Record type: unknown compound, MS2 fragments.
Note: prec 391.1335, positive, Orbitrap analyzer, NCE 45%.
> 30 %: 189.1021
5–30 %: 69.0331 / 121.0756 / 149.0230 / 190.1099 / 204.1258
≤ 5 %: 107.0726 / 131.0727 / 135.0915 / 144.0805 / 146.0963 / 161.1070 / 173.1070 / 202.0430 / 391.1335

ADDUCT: [M+H]+
FORMULA: C19H22N2O5S
SMILES: COc1ccc(S(=O)(=O)Nc2ccc(N3CCCC3=O)c(C)c2)cc1OC
